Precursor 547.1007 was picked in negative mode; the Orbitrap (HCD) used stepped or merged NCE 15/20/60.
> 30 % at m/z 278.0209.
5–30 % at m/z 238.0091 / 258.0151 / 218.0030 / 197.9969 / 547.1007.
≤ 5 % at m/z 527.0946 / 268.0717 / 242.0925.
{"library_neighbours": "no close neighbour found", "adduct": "[M-H]-", "formula": "C23H16F8N4O3", "fragments": "278.0209 C9H4F8N-, 258.0151 C9H3F7N-, 238.0091 C9H2F6N-", "smiles": "CNC(=O)c1cc(Oc2ccc(NC(=O)Nc3cc(C(F)(C(F)(F)F)C(F)(F)F)ccc3F)cc2)ccn1", "name": "APS6-45"}
